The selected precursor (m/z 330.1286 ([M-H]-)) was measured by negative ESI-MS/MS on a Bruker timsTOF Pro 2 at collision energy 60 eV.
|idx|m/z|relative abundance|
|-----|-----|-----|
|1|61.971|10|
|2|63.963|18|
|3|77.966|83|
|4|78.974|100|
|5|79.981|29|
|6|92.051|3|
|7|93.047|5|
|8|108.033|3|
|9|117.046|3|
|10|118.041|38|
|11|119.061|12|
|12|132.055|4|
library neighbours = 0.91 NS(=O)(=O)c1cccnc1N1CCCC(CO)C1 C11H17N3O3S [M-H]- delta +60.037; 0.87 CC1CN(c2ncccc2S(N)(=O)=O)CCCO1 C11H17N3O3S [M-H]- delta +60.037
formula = C17H21N3O2S
precursor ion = C17H20N3O2S-
fragments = 119.061 C7H7N2-, 93.047 C5H5N2-, 79.981 H2NO2S-, 78.974 HNO2S-, 77.966 NO2S-, 63.963 O2S-, 61.971 NOS-
rdbe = 9
smiles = Cc1ccccc1C1CCN(c2ncccc2S(N)(=O)=O)CC1
name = 2-[4-(2-methylphenyl)piperidin-1-yl]pyridine-3-sulfonamide
